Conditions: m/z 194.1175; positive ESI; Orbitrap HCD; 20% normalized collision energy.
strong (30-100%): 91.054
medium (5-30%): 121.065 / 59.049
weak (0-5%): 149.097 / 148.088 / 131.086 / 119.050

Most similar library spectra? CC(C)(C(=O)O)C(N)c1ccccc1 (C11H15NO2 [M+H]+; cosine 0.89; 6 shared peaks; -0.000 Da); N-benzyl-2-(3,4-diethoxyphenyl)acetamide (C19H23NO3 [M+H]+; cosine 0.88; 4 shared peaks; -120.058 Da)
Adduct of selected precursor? [M+H]+
Molecular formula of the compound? C11H15NO2
Precursor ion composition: C11H16NO2+
Write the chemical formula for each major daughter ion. 91.054 C7H7+
Structure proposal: CC(C)C(N)(C(=O)O)c1ccccc1
